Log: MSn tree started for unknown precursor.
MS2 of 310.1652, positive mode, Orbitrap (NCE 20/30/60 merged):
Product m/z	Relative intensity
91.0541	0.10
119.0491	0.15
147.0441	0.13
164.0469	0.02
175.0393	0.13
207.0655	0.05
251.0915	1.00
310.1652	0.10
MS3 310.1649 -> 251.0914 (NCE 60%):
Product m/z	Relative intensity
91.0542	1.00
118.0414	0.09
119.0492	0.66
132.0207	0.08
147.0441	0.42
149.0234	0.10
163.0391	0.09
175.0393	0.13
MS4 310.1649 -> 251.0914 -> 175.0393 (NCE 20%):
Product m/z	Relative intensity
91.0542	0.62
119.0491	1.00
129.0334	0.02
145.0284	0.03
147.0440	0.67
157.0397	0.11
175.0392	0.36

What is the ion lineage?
C16H24NO5+ -(C3H9N)-> C13H15O5+ -(C3H8O2)-> C10H7O3+
1. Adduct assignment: [M]+
2. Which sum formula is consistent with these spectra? C16H24NO5+
3. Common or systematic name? sinapine iodide
4. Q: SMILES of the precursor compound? COc1cc(C=CC(=O)OCC[N+](C)(C)C)cc(OC)c1O
5. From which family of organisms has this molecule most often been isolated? Brassicaceae
